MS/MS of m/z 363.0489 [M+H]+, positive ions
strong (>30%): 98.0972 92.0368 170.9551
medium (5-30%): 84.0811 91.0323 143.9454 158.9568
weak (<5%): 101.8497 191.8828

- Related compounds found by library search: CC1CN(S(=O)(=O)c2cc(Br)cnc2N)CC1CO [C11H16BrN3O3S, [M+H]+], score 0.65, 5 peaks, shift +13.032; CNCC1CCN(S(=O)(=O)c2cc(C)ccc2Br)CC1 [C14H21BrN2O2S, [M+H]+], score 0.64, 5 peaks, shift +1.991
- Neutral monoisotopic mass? 362.0412
- What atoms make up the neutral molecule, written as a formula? C12H19BrN4O2S
- For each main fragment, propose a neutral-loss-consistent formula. 170.9551 C5H4BrN2+, 98.0972 C6H12N+, 92.0368 C5H4N2+, 84.0811 C5H10N+
- Candidate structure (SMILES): CNCC1CCN(S(=O)(=O)c2cc(Br)cnc2N)CC1
- Which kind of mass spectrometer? Bruker timsTOF Pro 2
- Energy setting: 60 eV
- CCS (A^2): 173.5
